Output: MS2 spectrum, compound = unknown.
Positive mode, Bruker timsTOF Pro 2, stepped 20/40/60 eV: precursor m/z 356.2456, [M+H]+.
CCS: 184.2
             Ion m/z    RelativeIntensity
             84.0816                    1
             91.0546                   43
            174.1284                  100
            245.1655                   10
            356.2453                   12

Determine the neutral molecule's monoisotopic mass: 355.2372. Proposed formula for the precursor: C20H30N5O+. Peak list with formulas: 245.1655 C15H21N2O+, 174.1284 C12H16N+, 91.0546 C7H7+. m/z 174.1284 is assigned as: C12H16N+. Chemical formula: C20H29N5O. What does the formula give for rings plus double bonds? 9. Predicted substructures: amide; tertiary amine; benzene ring; piperidine. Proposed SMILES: CC(C)c1nncn1CCNC(=O)C1CCCCN1Cc1ccccc1.
